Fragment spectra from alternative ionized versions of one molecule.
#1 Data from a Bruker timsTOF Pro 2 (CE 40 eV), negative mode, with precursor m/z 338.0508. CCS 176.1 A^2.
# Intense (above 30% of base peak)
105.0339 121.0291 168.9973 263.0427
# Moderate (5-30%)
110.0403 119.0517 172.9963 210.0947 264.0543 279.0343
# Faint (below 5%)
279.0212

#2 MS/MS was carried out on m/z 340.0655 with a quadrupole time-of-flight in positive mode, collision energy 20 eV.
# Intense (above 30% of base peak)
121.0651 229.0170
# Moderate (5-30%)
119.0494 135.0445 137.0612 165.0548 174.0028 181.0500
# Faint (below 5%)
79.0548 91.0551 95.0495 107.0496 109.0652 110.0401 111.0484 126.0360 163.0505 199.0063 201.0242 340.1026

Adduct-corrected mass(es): 339.0581 from 338.0508 as [M-H]-, 339.0582 from 340.0655 as [M+H]+.
{"formula": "C15H14FNO5S", "fragments": "from the [M-H]- precursor, 172.9963 C6H4FNO2S-; 121.0291 C7H5O2-; 110.0403 C6H5FN-; 105.0339 C7H5O-", "smiles": "COc1ccc(CC(=O)O)cc1S(=O)(=O)Nc1cccc(F)c1", "name": "2-{3-[(3-fluorophenyl)sulfamoyl]-4-methoxyphenyl}acetic acid"}
